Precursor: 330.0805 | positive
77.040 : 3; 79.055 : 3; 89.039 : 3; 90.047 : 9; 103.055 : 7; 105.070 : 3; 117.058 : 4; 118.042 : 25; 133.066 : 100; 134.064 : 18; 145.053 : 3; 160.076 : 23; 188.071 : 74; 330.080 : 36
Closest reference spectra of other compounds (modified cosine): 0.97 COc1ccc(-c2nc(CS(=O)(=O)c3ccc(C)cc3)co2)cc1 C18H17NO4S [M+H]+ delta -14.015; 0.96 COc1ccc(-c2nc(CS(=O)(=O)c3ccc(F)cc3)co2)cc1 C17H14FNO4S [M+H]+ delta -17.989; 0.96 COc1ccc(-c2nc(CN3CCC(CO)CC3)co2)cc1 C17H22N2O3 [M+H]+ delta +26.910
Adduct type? [M+H]+
Possible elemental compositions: C18H11N5S (-0.9 ppm), C17H15NO4S (+3.2 ppm), C18H8FN5O (+5.9 ppm); 74 CHNOPSFCl formulas within 10 ppm
Formula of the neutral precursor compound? C17H15NO4S
What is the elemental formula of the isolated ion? C17H16NO4S+
Peak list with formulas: 188.071 C11H10NO2+, 160.076 C10H10NO+, 90.047 C7H6+
Notable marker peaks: 77.040 = phenyl
Rings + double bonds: 11
In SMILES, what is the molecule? COc1ccc(-c2nc(CS(=O)(=O)c3ccccc3)co2)cc1
MS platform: Bruker timsTOF Pro 2
CE: stepped 20/40/60 eV
